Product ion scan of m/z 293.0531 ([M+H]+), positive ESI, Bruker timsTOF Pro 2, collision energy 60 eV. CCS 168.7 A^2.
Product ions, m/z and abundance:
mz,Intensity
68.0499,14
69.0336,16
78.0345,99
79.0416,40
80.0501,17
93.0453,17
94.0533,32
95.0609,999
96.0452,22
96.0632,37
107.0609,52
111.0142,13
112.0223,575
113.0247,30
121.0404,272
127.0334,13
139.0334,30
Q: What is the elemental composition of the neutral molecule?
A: C12H12N4OS2
Q: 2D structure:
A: O=C(CSc1nnc(C2CC2)s1)Nc1ccncc1
